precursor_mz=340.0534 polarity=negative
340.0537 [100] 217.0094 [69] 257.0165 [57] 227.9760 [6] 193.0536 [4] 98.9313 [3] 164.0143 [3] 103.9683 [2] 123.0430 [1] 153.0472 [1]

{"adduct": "[M-H]-", "candidate_formulas": "C9H19ClF3N3OS2 (-1.0 ppm), C14H16ClN3O3S (+1.7 ppm), C12H9F6N3O2 (+2.3 ppm), C16H4FN9 (+9.7 ppm); 106 CHNOPSFCl formulas within 10 ppm", "formula": "C14H16ClN3O3S", "smiles": "CCCc1ccc(Cl)c(S(=O)(=O)Nc2nnc(C3CC3)o2)c1", "instrument": "Bruker timsTOF Pro 2", "collision_energy": "20/40/60 eV combined", "ccs": "178.7"}
